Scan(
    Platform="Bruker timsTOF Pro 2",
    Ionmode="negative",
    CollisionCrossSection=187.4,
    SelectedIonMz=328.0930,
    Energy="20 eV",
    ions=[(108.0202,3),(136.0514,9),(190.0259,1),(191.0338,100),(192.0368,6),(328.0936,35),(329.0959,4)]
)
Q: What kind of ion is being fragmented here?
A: [M-H]-
Q: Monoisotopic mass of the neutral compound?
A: 329.0998
Q: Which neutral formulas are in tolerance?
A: C17H16FN3OS (+1.4 ppm), C15H21FNO2PS (-3.6 ppm), C20H15N3S (+4.9 ppm), C22H16ClN (+9.6 ppm); 59 CHNOPSFCl formulas within 10 ppm
Q: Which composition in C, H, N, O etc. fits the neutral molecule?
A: C17H16FN3OS
Q: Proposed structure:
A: c1(-c2cc(C(=O)Nc3cnn(CC)c3)sc2C)ccc(F)cc1
